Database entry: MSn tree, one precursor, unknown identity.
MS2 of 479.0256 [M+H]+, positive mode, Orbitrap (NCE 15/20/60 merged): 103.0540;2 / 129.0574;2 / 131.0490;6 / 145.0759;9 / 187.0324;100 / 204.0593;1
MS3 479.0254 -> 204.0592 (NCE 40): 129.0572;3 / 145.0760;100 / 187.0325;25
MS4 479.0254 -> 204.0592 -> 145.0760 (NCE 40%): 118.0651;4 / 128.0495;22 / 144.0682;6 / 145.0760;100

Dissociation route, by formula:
C21H18Cl3N4OS+ -(C11H8Cl3NO)-> C10H10N3S+ -(CHNS)-> C9H9N2+
- What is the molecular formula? C21H17Cl3N4OS
- Chemical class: Phenylpropanoids and polyketides > Cinnamic acids and derivatives > Cinnamic acid amides
- Give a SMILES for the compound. O=C(C=Cc1ccccc1)NC(NC(=S)Nc1cccc2cccnc12)C(Cl)(Cl)Cl
- Any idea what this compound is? salubrinal
